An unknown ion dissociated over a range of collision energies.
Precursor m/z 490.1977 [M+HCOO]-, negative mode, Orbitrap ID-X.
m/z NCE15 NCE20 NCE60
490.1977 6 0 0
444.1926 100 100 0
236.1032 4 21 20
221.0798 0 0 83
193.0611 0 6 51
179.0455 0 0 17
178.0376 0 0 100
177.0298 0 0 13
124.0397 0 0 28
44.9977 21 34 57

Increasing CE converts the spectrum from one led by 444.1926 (C26H26N3O4-) to one led by 178.0376 (C8H6N2O3-).
Q: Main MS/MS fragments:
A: 444.1926 C26H26N3O4-; 236.1032 C11H14N3O3-; 193.0611 C9H9N2O3-; 179.0455 C8H7N2O3-; 178.0376 C8H6N2O3-; 177.0298 C8H5N2O3-; 124.0397 C6H6NO2-
Q: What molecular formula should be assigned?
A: C26H27N3O4
Q: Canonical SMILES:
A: COc1cn2c(cc1=O)C(=O)N(CCNC(=O)CC(c1ccccc1)c1ccccc1)CC2
